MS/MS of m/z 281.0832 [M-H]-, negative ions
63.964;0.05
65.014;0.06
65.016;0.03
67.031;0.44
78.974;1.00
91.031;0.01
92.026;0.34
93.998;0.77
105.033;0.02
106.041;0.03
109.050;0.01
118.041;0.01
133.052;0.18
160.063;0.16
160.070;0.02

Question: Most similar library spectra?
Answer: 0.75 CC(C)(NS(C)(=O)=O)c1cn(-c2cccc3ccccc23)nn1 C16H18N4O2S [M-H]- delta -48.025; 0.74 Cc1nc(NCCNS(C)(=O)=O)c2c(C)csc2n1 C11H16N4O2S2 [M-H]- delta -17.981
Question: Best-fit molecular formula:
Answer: C10H14N6O2S
Question: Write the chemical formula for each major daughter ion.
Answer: 160.063 C7H6N5-, 133.052 C6H5N4-, 93.998 CH4NO2S-, 92.026 C4H2N3-, 78.974 HNO2S-, 67.031 C3H3N2-, 65.014 C3HN2-, 63.964 O2S-
Question: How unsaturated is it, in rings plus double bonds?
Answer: 7
Question: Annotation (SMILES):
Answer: CS(=O)(=O)NCCNc1cncc(-n2cccn2)n1
Question: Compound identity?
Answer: N-(2-{[6-(1H-pyrazol-1-yl)pyrazin-2-yl]amino}ethyl)methanesulfonamide
Question: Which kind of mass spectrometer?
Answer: Bruker timsTOF Pro 2
Question: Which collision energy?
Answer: 60 eV
Question: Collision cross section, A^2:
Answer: 165.0
